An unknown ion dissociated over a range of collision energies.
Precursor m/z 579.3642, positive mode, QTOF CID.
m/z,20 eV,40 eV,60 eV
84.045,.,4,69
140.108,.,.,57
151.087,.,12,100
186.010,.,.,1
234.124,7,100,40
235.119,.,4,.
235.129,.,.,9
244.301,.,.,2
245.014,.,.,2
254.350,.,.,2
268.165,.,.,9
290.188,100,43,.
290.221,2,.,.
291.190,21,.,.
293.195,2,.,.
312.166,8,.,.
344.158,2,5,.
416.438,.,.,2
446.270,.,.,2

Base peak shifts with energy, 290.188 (C16H24N3O2+) first, then 151.087 (C8H11N2O+) at the top of the ramp.
1. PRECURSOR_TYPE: [2M+H]+
2. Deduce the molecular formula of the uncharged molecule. C16H23N3O2
3. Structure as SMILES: CCc1cncc(C(=O)NC2CC(=O)N(C(C)(C)C)C2)c1
